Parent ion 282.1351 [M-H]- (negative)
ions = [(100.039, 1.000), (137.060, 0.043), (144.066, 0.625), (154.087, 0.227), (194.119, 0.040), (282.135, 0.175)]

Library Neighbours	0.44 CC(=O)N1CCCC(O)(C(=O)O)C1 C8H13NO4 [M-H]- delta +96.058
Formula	C14H21NO5
Fragments	154.087 C8H12NO2-; 144.066 C6H10NO3-; 100.039 C4H6NO2-
Smiles	C1(C(=O)NC2C3CCC(C3)C2C(=O)O)OCCOC1C
Instrument	Bruker timsTOF Pro 2
Collision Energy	40 eV
Ccs	168.8
